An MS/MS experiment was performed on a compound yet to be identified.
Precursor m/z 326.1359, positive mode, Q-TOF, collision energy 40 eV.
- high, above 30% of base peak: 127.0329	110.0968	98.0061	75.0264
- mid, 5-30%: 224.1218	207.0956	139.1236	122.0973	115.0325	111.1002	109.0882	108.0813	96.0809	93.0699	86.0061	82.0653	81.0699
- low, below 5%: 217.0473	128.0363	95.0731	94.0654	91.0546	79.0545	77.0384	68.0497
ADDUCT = [M+H]+
FORMULA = C15H23N3OS2
SMILES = C1CNCCC12CC2N(Cc1nccs1)C(=O)CCSC
